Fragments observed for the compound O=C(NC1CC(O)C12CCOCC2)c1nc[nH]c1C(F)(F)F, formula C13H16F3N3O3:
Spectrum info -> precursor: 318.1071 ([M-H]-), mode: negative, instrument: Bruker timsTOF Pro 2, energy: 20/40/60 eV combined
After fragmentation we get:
m/z 111.0004 I 2, m/z 135.0183 I 14 (C4H2F3N2-), m/z 138.0113 I 100 (C5HFN3O-), m/z 164.0260 I 3 (C7H3FN3O-), m/z 184.0332 I 11 (C7H4F2N3O-), m/z 204.0390 I 4 (C7H5F3N3O-), m/z 258.0891 I 8 (C13H12N3O3-), m/z 298.1019 I 23 (C13H14F2N3O3-), m/z 318.1077 I 95 (C13H15F3N3O3-)
Collision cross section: 169.3
